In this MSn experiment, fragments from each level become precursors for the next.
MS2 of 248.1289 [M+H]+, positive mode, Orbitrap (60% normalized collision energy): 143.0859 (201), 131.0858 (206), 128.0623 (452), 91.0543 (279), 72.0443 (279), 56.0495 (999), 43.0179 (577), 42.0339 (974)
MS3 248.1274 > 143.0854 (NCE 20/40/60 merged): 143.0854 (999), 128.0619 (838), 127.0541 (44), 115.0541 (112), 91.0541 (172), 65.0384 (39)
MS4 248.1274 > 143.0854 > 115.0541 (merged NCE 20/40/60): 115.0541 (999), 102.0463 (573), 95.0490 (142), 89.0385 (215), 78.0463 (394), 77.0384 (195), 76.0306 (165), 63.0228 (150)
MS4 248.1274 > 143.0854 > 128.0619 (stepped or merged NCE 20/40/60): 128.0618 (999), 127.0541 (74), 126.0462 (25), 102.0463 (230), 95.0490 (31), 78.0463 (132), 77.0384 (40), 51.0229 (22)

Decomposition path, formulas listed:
C14H18NO3+ -(C3H7NO3)-> C11H11+ -(C2H4)-> C9H7+
C14H18NO3+ -(C3H7NO3)-> C11H11+ -(CH3)-> C10H8+
1. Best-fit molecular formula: C14H17NO3
2. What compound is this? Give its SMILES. CC(=O)N1CCC(C(=O)O)(c2ccccc2)CC1
3. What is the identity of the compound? 1-acetyl-4-phenylpiperidine-4-carboxylic acid
